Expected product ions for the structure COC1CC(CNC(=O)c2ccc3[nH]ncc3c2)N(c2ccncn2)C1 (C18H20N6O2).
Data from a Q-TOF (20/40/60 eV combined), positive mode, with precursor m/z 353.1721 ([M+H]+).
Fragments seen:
145.0401 (100, C8H5N2O+), 353.1726 (85, C18H21N6O2+), 117.0451 (27, C7H5N2+), 160.0873 (12, C9H10N3+), 192.1137 (10, C10H14N3O+), 90.0341 (9), 120.0561 (7, C6H6N3+), 137.0584 (5), 209.1399 (5, C10H17N4O+), 152.0820 (4, C7H10N3O+), 108.0561 (3, C5H6N3+), 96.0558 (2, C4H6N3+), 82.0654 (2, C5H8N+), 133.0759 (2, C8H9N2+)
